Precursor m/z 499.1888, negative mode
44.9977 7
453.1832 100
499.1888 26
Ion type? [M+HCOO]-
Possible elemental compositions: C13H27F5N8O2S (+1.8 ppm), C28H32ClFS (+1.9 ppm), C19H28FN6O4P (+2.7 ppm), C24H32ClFO5 (-3.6 ppm), C14H29ClFN10O2P (+4.6 ppm); 103 CHNOPSFCl formulas within 5 ppm
Which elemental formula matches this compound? C24H32ClFO5
Can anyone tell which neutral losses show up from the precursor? CH2O2 (formic acid from the adduct) to 453.1832
Give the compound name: halcinonide
Proposed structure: O1C2CC3C4CCC5=CC(=O)CCC5(C)C4(F)C(O)CC3(C)C2(C(=O)CCl)OC1(C)C
MS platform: Orbitrap ID-X
Which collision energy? NCE 15
